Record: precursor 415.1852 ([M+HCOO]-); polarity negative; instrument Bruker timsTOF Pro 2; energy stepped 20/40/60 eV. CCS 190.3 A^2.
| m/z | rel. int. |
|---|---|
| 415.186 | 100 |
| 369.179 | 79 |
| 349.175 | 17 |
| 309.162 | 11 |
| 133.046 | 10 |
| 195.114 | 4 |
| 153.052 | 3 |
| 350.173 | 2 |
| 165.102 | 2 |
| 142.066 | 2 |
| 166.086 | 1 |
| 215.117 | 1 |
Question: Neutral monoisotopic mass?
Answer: 370.1868
Question: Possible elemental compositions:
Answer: C19H25F3N2O2 (+0.5 ppm), C13H30N4O6S (-4.3 ppm), C19H28F2N2OS (-5.5 ppm), C16H29F3N2O2S (-8.6 ppm); 61 CHNOPSFCl formulas within 10 ppm
Question: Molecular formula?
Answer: C19H25F3N2O2
Question: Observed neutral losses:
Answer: CH2O2 (formic acid from the adduct) to 369.179
Question: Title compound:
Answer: N-(2-benzyl-3,3,3-trifluoropropyl)-6-(hydroxymethyl)-2-azabicyclo[2.2.2]octane-2-carboxamide
Question: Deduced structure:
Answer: C1CC2C(CO)CC1CN2C(=O)NCC(Cc1ccccc1)C(F)(F)F
